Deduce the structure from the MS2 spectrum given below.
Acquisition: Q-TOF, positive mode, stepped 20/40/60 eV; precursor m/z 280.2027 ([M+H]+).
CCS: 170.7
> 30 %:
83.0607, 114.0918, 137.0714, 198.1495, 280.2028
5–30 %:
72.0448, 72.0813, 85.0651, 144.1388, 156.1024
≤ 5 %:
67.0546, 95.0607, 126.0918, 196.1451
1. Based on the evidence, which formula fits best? C15H25N3O2
2. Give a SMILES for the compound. Cc1cnn(CCC(=O)N(C(C)C)C2CCOCC2)c1
3. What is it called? 3-(4-methyl-1H-pyrazol-1-yl)-N-(oxan-4-yl)-N-(propan-2-yl)propanamide
